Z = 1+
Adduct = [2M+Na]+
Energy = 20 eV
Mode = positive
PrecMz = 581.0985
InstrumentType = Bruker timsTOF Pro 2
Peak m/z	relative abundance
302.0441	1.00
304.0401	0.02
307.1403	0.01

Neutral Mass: 279.0541
Formula: C11H12F3NO2S
